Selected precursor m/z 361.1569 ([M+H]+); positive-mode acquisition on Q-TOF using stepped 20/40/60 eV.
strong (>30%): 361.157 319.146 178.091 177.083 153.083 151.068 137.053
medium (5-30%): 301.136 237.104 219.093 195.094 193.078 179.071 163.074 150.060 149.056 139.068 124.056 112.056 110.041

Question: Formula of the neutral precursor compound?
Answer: C19H21FN2O4
Question: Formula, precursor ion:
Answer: C19H22FN2O4+
Question: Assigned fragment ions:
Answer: 319.146 C17H20FN2O3+; 178.091 C10H11FN2+; 153.083 C8H10FN2+; 151.068 C8H8FN2+; 137.053 C7H6FN2+
Question: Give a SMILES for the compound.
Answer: COc1ccc(OCC(O)CN2CCC(=O)Nc3cc(F)ccc32)cc1
